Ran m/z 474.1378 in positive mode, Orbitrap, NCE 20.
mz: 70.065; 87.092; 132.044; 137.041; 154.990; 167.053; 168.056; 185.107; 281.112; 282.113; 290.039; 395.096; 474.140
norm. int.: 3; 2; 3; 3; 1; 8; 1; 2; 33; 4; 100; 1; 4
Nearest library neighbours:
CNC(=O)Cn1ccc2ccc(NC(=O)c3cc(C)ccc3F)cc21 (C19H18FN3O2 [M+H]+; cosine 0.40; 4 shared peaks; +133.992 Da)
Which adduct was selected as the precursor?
[M+H]+
Formulas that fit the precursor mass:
C27H21ClFN3O2 (-0.2 ppm), C14H29Cl2N9OS2 (-1.8 ppm), C25H20ClF4N3 (+4.9 ppm); 169 CHNOPSFCl formulas within 5 ppm
Which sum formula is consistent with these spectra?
C27H21ClFN3O2
Assign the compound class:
Benzene and substituted derivatives / Anilides
SMILES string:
Cc1ccc(F)cc1C(=O)Nc1ccc(C(=O)N2Cc3cccn3Cc3ccccc32)c(Cl)c1
What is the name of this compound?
Lixivaptan
